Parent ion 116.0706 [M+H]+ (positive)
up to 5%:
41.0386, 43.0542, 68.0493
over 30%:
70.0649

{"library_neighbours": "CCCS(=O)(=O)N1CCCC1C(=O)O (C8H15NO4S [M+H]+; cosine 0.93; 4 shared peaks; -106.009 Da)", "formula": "C5H9NO2", "diagnostic_ions": "70.0649 = pyrrolinium (proline/pyrrolidine immonium)", "class": "Amino acids, peptides, and analogues", "groups": "carboxylic acid; secondary amine; pyrrolidine", "name": "D-proline", "smiles": "C1(C(=O)O)CCCN1", "instrument": "Orbitrap ID-X", "collision_energy": "NCE 60"}
